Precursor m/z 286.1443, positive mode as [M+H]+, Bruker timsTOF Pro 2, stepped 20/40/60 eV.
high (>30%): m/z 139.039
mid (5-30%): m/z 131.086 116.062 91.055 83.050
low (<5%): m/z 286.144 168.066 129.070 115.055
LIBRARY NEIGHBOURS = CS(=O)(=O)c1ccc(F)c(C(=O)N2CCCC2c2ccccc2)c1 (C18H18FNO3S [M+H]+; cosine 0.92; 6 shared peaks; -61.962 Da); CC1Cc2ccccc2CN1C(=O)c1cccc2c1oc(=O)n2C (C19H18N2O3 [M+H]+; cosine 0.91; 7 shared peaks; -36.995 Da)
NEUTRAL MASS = 285.1365
FORMULA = C17H19NO3
FRAGMENTS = 139.039 C7H7O3+; 131.086 C10H11+; 91.055 C7H7+
DIAGNOSTIC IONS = 91.055 = benzyl/tropylium
NAME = 5-(hydroxymethyl)-3-methyl-N-{[(1R,2R)-2-phenylcyclopropyl]methyl}furan-2-carboxamide
SMILES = Cc1cc(CO)oc1C(=O)NCC1CC1c1ccccc1
